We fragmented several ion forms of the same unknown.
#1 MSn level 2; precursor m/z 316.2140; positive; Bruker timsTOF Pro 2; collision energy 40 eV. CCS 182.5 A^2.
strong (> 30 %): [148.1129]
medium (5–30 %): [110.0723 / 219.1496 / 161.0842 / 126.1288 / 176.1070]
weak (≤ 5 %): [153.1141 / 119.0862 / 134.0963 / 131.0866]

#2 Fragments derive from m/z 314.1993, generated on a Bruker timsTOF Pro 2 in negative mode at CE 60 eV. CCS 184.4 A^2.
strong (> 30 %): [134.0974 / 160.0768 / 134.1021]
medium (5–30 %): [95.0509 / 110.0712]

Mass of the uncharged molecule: 315.2067 from 316.2140 as [M+H]+; 315.2066 from 314.1993 as [M-H]-.
{"formula": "C17H25N5O", "fragments": "from the [M+H]+ precursor, 219.1496 C13H19N2O+; 176.1070 C11H14NO+; 153.1141 C7H13N4+; 148.1129 C10H14N+; 110.0723 C5H8N3+", "smiles": "Cc1cc(C)c(NC(=O)CN(C)Cc2nnc(C)n2C)c(C)c1", "name": "2-{[(4,5-dimethyl-4H-1,2,4-triazol-3-yl)methyl](methyl)amino}-N-(2,4,6-trimethylphenyl)acetamide"}
